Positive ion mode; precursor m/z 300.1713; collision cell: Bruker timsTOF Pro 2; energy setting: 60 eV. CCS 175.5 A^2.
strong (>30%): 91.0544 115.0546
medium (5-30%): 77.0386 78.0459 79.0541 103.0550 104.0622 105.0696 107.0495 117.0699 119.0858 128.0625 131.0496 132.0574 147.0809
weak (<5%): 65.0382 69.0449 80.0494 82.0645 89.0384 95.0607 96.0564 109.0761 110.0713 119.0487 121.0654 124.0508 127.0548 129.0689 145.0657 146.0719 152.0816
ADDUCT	[M+H]+
FORMULA	C17H21N3O2
PRECURSOR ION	C17H22N3O2+
FRAGMENTS	147.0809 C10H11O+, 132.0574 C7H6N3+, 115.0546 C9H7+, 107.0495 C7H7O+, 91.0544 C7H7+
DIAGNOSTIC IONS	107.0495 = hydroxybenzyl; 91.0544 = benzyl/tropylium; 77.0386 = phenyl
NAME	N-(3-ethyl-1-methyl-1H-pyrazol-4-yl)-6-methoxy-2,3-dihydro-1H-indene-1-carboxamide
SMILES	CCc1nn(C)cc1NC(=O)C1CCc2ccc(OC)cc21
